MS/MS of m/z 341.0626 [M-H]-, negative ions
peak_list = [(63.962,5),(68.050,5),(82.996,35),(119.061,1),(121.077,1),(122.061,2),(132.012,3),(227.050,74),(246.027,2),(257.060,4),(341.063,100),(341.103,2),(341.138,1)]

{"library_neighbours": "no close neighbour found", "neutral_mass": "342.0708", "formula": "C14H18N2O4S2", "precursor_ion": "C14H17N2O4S2-", "rdbe": "7", "smiles": "Cc1noc(C)c1S(=O)(=O)NC1(c2cccs2)CCOCC1", "instrument": "Orbitrap ID-X", "collision_energy": "merged NCE 20/45/60"}
